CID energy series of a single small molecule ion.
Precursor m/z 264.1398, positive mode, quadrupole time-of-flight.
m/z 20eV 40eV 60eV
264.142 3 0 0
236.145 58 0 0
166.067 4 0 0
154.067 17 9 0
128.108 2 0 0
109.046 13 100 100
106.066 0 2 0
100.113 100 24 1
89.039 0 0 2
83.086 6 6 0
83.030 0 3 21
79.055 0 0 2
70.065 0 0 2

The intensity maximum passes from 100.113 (C6H14N+) at low energy to 109.046 (C7H6F+) at high energy.
Determine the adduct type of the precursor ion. [M+H-H2O]+. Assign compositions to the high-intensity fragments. 236.145 C14H19FNO+; 154.067 C8H9FNO+; 109.046 C7H6F+; 100.113 C6H14N+. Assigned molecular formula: C15H20FNO3. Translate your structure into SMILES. CCC(CC)(CNC(=O)Cc1ccccc1F)C(=O)O.
